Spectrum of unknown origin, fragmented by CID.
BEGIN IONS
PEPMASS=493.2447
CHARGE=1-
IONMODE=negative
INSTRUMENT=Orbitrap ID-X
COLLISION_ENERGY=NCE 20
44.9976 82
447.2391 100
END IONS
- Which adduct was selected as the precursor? [M+HCOO]-
- Neutral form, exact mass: 448.2474
- What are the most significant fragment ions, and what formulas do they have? 447.2391 C26H31N4O3-
- Which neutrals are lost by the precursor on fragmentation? CH2O2 (formic acid from the adduct) to 447.2391
- From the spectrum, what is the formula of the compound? C26H32N4O3
- Calculate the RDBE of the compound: 13
- Moieties: amide; lactam; aniline nitrogen; benzene ring; piperazine
- 2D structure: c1cc(NC(=O)C(C)C)cc(N2CC(C(=O)N3CCN(c4cccc(C)c4)CC3)CC2=O)c1
- What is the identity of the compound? 2-METHYL-N-(3-{4-[4-(3-METHYLPHENYL)PIPERAZINE-1-CARBONYL]-2-OXOPYRROLIDIN-1-YL}PHENYL)PROPANAMIDE
